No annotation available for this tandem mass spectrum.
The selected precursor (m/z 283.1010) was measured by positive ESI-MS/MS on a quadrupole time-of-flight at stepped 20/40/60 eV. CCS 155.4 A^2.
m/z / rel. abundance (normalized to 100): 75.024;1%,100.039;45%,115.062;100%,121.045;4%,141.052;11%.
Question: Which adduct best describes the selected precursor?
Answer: [M+H]+
Question: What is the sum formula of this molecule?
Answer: C12H12F2N4O2
Question: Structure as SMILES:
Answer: COc1nc(NC(=O)C(C)c2c(F)cccc2F)n[nH]1
